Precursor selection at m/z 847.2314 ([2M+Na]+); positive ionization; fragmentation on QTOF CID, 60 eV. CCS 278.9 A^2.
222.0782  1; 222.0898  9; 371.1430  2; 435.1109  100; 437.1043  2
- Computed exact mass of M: 412.1205
- Anyone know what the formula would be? C20H20N4O4S
- Annotated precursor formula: C40H40N8NaO8S2+
- Rings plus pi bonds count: 13
- Structure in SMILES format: Cc1cc(C(=O)O)cc(S(=O)(=O)Nc2cccc(-c3nnc4n3CCC4)c2)c1C
- Which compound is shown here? 3,4-dimethyl-5-[(3-{5H,6H,7H-pyrrolo[2,1-c][1,2,4]triazol-3-yl}phenyl)sulfamoyl]benzoic acid
